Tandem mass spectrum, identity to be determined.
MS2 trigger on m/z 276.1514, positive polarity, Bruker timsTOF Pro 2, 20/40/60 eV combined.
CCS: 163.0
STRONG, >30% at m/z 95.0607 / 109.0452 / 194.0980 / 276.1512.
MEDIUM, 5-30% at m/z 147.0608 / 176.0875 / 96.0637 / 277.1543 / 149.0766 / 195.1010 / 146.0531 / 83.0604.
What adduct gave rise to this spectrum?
[M+H]+
Mass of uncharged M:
275.1434
Which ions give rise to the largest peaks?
194.0980 C11H13FNO+, 176.0875 C11H11FN+, 147.0608 C10H8F+, 109.0452 C7H6F+, 95.0607 C5H7N2+
m/z 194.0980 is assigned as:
C11H13FNO+
Give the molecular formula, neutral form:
C15H18FN3O
Ring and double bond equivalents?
8
Can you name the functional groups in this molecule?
alcohol; tertiary amine; benzene ring; pyrrolidine; imidazole; aryl fluoride
Predicted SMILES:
n1ccn(C)c1CN1CC(O)CC1c1ccc(F)cc1
